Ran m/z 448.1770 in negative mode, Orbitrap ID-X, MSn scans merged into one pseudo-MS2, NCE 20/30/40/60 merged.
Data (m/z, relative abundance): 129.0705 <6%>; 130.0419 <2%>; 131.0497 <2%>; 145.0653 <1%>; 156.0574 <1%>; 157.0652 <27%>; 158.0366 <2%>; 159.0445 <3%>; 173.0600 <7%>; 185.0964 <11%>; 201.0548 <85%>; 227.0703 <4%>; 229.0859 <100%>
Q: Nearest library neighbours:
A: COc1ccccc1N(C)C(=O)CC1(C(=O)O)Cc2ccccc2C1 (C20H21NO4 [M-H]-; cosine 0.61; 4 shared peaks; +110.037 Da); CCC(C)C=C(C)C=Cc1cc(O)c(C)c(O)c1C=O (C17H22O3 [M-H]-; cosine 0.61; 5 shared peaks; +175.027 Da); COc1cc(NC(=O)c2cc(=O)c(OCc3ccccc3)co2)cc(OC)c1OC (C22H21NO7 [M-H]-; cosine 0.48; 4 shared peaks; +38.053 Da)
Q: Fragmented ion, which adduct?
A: [M-H]-
Q: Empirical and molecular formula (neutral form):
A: C26H27NO6
Q: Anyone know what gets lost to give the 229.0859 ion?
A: C12H13NO3
Q: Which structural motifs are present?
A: carboxylic acid; amide; benzene ring
Q: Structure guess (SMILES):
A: Cc1c(OC(C)C(=O)NC(Cc2ccccc2)C(=O)O)ccc2c3c(c(=O)oc12)CCCC3
